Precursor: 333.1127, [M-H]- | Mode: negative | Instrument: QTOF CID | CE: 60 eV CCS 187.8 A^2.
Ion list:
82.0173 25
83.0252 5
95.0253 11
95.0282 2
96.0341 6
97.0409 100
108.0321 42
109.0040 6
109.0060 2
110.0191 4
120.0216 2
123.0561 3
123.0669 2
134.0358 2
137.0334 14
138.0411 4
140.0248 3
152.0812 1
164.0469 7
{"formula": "C16H19ClN4O2", "name": "5-[4-(3-chloro-2-methylphenyl)piperazine-1-carbonyl]-1-methyl-2,3-dihydro-1H-imidazol-2-one", "smiles": "Cc1c(Cl)cccc1N1CCN(C(=O)c2c[nH]c(=O)n2C)CC1"}
